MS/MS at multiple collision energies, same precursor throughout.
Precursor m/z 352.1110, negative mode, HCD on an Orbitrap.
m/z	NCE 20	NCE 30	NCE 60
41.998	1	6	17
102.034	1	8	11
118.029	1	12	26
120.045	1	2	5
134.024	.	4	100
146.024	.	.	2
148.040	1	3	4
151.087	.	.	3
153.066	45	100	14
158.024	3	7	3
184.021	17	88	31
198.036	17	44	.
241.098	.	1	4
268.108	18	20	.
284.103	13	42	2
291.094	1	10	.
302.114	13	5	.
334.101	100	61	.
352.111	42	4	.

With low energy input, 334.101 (C16H14F2N3O3-) is the prominent product ion; with high energy input, 134.024 (C7H4NO2-) is.
Adduct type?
[M-H]-
Formula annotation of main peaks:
334.101 C16H14F2N3O3-; 302.114 C15H16N3O4-; 284.103 C15H14N3O3-; 268.108 C15H14N3O2-; 153.066 C7H9N2O2-; 134.024 C7H4NO2-; 118.029 C7H4NO-; 102.034 C7H4N-
Provide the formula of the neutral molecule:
C16H17F2N3O4
Enter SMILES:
NC(=O)C1(NC(=O)CN2C(=O)C(F)(F)Oc3ccccc32)CCCC1
